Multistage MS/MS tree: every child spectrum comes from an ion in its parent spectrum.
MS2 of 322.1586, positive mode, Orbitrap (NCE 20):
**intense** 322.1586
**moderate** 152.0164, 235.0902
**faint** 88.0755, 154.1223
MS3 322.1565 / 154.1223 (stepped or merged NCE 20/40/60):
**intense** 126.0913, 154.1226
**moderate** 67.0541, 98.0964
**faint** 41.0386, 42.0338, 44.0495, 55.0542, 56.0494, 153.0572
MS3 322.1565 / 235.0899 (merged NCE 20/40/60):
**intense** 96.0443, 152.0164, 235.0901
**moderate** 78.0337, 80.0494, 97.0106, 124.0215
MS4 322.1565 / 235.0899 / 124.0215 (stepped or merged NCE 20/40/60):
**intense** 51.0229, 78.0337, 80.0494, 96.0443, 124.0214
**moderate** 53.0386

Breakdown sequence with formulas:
C16H24N3O2S+, minus C7H8N2OS gives C9H16NO+
C16H24N3O2S+, minus C4H9NO gives C12H15N2OS+, minus C6H9NO gives C6H6NS+
{"adduct": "[M+H]+", "formula": "C16H23N3O2S", "smiles": "CSc1ncccc1C(=O)NCC1(N2CCOCC2)CCC1"}
